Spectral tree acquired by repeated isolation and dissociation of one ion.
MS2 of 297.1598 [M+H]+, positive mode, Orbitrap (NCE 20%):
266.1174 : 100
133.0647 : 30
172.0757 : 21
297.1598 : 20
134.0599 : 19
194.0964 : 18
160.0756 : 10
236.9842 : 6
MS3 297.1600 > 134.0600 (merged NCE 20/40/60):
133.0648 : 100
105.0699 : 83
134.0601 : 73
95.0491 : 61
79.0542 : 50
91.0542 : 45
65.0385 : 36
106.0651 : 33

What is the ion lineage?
C18H21N2O2+ -(C10H13NO)-> C8H8NO+
Proposed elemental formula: C18H20N2O2
Connectivity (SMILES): N(C(=O)C1COc2ccccc2C1)c1cccc(CNC)c1
